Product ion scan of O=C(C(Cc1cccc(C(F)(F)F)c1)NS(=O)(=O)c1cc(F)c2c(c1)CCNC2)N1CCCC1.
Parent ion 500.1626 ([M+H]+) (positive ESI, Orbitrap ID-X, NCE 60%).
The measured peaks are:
55.054 126
72.080 999
98.060 190
103.054 118
123.060 405
133.045 156
135.048 333
149.063 155
150.071 437
166.066 526
168.082 118
178.078 164
